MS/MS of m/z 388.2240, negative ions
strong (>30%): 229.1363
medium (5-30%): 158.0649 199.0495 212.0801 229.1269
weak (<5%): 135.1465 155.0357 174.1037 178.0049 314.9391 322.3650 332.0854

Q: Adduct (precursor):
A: [M+HCOO]-
Q: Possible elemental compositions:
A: C20H29N3O2 (-0.5 ppm), C15H30ClN7 (+2.0 ppm), C13H29N9S (-2.5 ppm), C17H30FN3O3 (-3.9 ppm), C13H26FN9O (+4.0 ppm); 18 CHNOPSFCl formulas within 10 ppm
Q: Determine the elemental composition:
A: C20H29N3O2
Q: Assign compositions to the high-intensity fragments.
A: 229.1363 C14H17N2O-
Q: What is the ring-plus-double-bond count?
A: 8
Q: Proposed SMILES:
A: CC(C)(C)CNC(=O)c1ccc(C(=O)N2CCCC3CNCC32)cc1
Q: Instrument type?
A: Bruker timsTOF Pro 2
Q: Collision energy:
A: 60 eV
Q: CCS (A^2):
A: 197.3
